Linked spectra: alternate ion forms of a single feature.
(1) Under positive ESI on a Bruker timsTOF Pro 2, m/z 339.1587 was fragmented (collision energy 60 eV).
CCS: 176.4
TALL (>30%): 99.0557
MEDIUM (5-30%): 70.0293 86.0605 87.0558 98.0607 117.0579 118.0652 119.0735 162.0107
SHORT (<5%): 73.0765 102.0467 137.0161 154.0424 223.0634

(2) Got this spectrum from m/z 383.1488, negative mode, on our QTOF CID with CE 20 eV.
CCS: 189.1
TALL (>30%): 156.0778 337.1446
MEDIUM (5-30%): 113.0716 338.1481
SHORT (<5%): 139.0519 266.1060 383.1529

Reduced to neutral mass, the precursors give 338.1514 from 339.1587 as [M+H]+; 338.1506 from 383.1488 as [M+HCOO]-.
1. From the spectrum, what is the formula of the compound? C16H23ClN4O2
2. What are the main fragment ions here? from the [M+H]+ precursor, 162.0107 C9H5ClN+, 117.0579 C8H7N+, 99.0557 C4H7N2O+, 87.0558 C3H7N2O+, 86.0605 C4H8NO+
3. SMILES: C1CNC(=O)CCN1C(=O)NCC(c1ccc(Cl)cc1)N(C)C
